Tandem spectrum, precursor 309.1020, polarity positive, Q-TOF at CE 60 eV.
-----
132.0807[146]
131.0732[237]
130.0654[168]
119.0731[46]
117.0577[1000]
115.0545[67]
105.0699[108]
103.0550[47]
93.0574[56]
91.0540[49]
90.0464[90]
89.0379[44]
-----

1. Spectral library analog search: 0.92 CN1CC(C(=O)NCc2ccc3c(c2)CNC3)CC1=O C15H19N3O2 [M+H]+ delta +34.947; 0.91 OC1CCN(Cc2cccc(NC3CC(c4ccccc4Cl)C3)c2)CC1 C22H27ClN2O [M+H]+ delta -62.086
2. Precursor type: [M+H]+
3. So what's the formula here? C13H16N4O3S
4. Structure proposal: Cc1onc(N)c1S(=O)(=O)NCc1ccc2c(c1)CNC2
5. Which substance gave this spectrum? 3-amino-N-[(2,3-dihydro-1H-isoindol-5-yl)methyl]-5-methyl-1,2-oxazole-4-sulfonamide
